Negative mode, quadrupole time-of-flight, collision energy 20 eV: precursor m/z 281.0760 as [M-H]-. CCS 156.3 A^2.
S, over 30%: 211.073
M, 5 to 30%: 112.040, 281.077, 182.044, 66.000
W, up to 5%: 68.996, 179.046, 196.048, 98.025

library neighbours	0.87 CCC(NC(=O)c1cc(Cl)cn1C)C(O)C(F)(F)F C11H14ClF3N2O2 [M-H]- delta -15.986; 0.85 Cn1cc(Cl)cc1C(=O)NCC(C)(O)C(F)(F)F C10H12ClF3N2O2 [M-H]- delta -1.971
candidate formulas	C10H13F3N2O4 (+1.9 ppm), C7H15ClN6O4 (-3.7 ppm), C5H14ClF3N6O2 (+4.9 ppm); 39 CHNOPSFCl formulas within 10 ppm
formula	C10H13F3N2O4
precursor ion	C10H12F3N2O4-
groups	amide; alcohol; methoxy; trifluoromethyl
smiles	CCC(NC(=O)c1cc(OC)no1)C(O)C(F)(F)F
name	3-methoxy-N-(1,1,1-trifluoro-2-hydroxypentan-3-yl)-1,2-oxazole-5-carboxamide
